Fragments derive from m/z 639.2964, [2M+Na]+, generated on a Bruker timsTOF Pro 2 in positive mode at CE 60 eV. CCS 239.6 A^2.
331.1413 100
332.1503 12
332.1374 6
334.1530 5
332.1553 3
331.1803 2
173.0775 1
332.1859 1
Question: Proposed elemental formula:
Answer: C19H20N2O2
